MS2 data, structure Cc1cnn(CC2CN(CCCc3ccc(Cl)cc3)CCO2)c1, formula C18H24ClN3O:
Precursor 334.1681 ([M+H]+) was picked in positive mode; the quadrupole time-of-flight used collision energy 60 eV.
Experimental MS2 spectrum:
m_z <- c(68.0499, 70.0658, 72.0818, 83.0610, 89.0391, 94.0655, 95.0607, 99.0000, 109.0759, 121.0765, 125.0157, 139.0871)
abundance <- c(3, 3, 6, 14, 7, 12, 34, 3, 3, 32, 100, 62)
annotation <- c("C4H6N+", "C4H8N+", "C4H10N+", "C4H7N2+", "C7H5+", "C6H8N+", "C5H7N2+", NA, "C6H9N2+", "C7H9N2+", "C7H6Cl+", "C7H11N2O+")
CCS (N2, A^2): 172.9
